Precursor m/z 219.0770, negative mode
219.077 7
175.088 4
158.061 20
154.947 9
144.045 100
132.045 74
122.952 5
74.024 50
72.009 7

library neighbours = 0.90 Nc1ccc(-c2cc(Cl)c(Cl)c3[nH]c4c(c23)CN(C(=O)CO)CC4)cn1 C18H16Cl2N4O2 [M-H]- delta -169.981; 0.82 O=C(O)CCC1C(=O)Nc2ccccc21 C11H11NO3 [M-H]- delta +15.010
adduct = [M-H]-
candidate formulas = C6H13ClN6O (+1.5 ppm), C11H12N2O3 (-2.3 ppm), C6H12F4N2O2 (+3.6 ppm); 4 CHNOPSFCl formulas within 5 ppm
formula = C11H12N2O3
neutral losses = C2H5NO2 (glycine) to 144.045
groups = carboxylic acid, phenol, primary amine, benzene ring, indole
smiles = NC(Cc1c[nH]c2ccc(O)cc12)C(=O)O
name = 5-hydroxy-L-tryptophan
reported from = Homo sapiens
instrument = Orbitrap ID-X
collision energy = 30% (normalized)
